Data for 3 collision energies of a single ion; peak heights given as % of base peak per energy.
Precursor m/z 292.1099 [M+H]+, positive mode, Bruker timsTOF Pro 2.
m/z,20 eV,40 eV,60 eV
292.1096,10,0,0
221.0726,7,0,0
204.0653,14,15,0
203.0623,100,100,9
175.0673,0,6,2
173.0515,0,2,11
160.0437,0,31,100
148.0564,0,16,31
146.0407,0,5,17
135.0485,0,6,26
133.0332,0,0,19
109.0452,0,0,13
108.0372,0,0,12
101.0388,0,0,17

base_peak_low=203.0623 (C11H8FN2O+); base_peak_high=160.0437 (C9H5FN2+)
Q: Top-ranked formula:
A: C14H14FN3O3
Q: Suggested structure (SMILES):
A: Cc1cc(F)ccc1-n1ccc(C(=O)N(C)CC(=O)O)n1
